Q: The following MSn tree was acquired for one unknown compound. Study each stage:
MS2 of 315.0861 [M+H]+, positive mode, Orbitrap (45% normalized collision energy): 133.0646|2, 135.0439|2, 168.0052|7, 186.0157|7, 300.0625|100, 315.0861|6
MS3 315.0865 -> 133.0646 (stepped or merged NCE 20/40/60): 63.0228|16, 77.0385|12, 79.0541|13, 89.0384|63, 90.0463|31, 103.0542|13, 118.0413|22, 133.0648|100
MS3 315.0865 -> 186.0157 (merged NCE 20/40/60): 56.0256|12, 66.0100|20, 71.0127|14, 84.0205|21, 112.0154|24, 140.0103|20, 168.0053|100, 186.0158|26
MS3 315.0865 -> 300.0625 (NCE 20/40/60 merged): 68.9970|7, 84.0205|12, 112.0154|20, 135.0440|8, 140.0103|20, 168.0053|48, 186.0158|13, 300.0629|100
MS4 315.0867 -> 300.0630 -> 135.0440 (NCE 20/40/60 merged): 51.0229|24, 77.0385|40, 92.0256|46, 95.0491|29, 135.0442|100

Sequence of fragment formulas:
C17H15O6+ -(CH3)-> C16H12O6+ -(C8H5O4)-> C8H7O2+
Formula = C17H14O6
Smiles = c1cc(OC)ccc1-c1cc(=O)c2c(O)c(OC)c(O)cc2o1
Name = Pectolinarigenin
Reported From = Cirsium japonicum, Millingtonia hortensis, Schkuhria pinnata, Salvia hypoleuca and 34 more
